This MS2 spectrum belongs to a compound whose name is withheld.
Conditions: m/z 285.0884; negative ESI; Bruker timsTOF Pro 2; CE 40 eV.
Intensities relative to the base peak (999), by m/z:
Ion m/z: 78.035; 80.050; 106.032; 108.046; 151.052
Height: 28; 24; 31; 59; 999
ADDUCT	[M-H]-
NEUTRAL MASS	286.0954
PRECURSOR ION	C15H13N2O4-
FRAGMENTS	151.052 C7H7N2O2-, 108.046 C6H6NO-, 106.032 C6H4NO-
FORMULA	C15H14N2O4
RDBE	10
SMILES	COc1ccc(C(=O)NCc2ccc(C(=O)O)cc2)cn1
NAME	4-{[(6-methoxypyridin-3-yl)formamido]methyl}benzoic acid
